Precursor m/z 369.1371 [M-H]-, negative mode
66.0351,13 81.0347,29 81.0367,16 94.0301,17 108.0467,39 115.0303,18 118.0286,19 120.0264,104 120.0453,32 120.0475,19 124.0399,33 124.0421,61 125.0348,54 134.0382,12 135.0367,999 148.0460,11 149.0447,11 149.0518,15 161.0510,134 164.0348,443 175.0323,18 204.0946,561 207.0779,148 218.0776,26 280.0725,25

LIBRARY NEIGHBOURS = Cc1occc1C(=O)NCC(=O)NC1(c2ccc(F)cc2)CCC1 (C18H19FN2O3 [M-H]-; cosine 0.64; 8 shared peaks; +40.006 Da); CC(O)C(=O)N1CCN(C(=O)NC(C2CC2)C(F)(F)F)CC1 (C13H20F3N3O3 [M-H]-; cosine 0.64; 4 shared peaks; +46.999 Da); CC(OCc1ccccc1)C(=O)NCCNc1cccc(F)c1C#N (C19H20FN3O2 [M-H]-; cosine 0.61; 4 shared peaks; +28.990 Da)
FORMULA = C19H19FN4O3
RDBE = 12
GROUPS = amide, aniline nitrogen, nitrile, benzene ring, piperazine, furan, aryl fluoride
SMILES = Cc1occc1C(=O)NCC(=O)N1CCN(c2cccc(F)c2C#N)CC1
INSTRUMENT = Bruker timsTOF Pro 2
COLLISION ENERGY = 40 eV
CCS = 183.9
